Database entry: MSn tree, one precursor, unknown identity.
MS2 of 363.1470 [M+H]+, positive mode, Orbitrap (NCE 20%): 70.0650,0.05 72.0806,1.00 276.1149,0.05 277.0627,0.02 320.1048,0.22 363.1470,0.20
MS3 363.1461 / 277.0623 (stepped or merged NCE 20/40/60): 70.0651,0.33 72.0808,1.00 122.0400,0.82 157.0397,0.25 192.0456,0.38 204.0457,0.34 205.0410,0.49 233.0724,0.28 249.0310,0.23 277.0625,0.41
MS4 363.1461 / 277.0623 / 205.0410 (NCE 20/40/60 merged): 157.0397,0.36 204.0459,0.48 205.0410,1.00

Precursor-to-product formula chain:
C17H20FN4O4+, minus C4H10N2 gives C13H10FN2O4+, minus C3H4O2 gives C10H6FN2O2+
Predicted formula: C17H19FN4O4
Predicted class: Organoheterocyclic compounds > Quinolines and derivatives > Quinoline carboxylic acids
Assigned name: Marbofloxacin
Inferred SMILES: c1c(C(=O)O)c(=O)c2cc(F)c(N3CCN(C)CC3)c3c2n1N(C)CO3
